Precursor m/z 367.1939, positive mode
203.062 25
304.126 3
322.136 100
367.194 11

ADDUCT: [M+H]+
CANDIDATE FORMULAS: C11H24F2N10S (-2.2 ppm), C21H23FN4O (+2.8 ppm), C11H21F3N10O (+3.9 ppm); 52 CHNOPSFCl formulas within 10 ppm
FORMULA: C21H23FN4O
FRAGMENTS: 322.136 C19H17FN3O+, 203.062 C11H8FN2O+
NEUTRAL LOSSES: C2H7N (dimethylamine or ethylamine) to 322.136
SMILES: Cc1nc2cc(F)cc(C(=O)NCC(c3ccccc3)N(C)C)c2nc1C
INSTRUMENT: Bruker timsTOF Pro 2
COLLISION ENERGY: 20 eV
CCS: 190.0
